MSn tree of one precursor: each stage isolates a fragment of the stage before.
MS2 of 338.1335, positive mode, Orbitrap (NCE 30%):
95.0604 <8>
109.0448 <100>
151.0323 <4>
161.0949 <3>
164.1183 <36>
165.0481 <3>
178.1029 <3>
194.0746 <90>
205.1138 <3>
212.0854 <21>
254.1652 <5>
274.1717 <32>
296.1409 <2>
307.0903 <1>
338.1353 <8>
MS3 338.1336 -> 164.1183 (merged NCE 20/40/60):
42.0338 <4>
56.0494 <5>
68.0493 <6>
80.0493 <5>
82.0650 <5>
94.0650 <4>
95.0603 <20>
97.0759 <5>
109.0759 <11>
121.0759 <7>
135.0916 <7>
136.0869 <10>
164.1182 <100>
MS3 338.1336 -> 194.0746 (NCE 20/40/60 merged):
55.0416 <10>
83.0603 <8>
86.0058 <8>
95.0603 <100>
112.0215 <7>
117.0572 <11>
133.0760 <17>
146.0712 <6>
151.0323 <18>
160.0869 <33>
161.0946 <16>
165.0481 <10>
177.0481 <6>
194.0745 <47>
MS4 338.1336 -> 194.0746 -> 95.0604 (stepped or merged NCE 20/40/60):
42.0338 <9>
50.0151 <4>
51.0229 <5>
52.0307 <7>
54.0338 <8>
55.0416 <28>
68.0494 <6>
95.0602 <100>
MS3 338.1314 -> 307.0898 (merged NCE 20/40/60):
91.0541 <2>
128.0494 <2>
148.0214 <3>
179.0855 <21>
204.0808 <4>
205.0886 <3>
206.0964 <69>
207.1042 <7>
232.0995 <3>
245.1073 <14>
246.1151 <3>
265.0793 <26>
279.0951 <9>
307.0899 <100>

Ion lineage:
C16H21FN3O2S+ -(C7H7FO2S)-> C9H14N3+
C16H21FN3O2S+ -(C7H9FO2)-> C9H12N3S+ -(C4H5NS)-> C5H7N2+
C16H21FN3O2S+ -(CH5N)-> C15H16FN2O2S+
Q: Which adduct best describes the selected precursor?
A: [M+H]+
Q: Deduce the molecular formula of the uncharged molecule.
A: C16H20FN3O2S
Q: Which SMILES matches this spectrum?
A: Cn1ccc(C2CCCN(S(=O)(=O)Cc3ccccc3F)C2)n1
